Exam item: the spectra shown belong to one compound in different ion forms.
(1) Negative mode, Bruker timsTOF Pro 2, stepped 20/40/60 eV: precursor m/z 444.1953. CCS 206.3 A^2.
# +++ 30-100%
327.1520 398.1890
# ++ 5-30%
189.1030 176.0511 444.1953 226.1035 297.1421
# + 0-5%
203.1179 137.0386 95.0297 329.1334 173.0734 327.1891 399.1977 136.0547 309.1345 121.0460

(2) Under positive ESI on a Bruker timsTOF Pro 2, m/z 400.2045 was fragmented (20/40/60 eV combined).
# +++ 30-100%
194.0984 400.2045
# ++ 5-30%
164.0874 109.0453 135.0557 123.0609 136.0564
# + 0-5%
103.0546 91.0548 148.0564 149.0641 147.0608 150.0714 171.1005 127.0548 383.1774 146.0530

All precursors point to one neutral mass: 399.1971 from 444.1953 as [M+HCOO]-, 399.1972 from 400.2045 as [M+H]+.
formula	C22H26FN3O3
fragments	from the [M+H]+ precursor, 194.0984 C11H13FNO+, 164.0874 C10H11FN+, 136.0564 C8H7FN+, 123.0609 C8H8F+, 109.0453 C7H6F+
smiles	NC(=O)CCN(Cc1ccccc1)C(=O)CN1CCOC(c2ccc(F)cc2)C1
